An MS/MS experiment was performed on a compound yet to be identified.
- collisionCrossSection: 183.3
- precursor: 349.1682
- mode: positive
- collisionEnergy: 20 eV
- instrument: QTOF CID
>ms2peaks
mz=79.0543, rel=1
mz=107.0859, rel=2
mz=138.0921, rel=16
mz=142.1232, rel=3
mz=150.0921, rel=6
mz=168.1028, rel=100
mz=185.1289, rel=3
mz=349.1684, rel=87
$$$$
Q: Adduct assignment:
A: [M+H]+
Q: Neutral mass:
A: 348.1605
Q: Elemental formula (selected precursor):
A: C19H26ClN2O2+
Q: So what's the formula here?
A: C19H25ClN2O2
Q: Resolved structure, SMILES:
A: O=C(NCC1(c2cccc(Cl)c2)CC1)N1CCC2(CCOCC2)C1
